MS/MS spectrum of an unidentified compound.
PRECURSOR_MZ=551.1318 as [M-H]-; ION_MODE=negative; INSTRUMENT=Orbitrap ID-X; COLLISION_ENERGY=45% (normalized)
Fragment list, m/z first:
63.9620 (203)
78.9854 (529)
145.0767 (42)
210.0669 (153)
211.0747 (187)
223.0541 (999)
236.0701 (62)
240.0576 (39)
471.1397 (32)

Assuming [M-H]-, what neutral mass results? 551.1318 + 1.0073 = 552.1391 Da.
Of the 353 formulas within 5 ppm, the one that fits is C26H22F2N6O4S (-0.1 ppm, RDBE 18).
Identify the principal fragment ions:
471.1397 C25H17F2N6O2-, loss of CH4O2S
145.0767 C9H9N2-, loss of C17H12F2N4O4S
78.9854 CH3O2S-, loss of C25H18F2N6O2
63.9620 O2S-, loss of C26H21F2N6O2
Fragment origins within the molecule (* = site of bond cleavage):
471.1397 *Nc1cc2[nH]c(C(=O)c3cnn(-c4cnc(Oc5c(F)cccc5F)cc4C)c3N)cc2cc1C
145.0767 *Nc1cc2[nH]c(*)cc2cc1C
78.9854 *S(C)(=O)=O
The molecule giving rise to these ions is Cc1cc2cc(C(=O)c3cnn(-c4cnc(Oc5c(F)cccc5F)cc4C)c3N)[nH]c2cc1NS(C)(=O)=O (C26H22F2N6O4S).
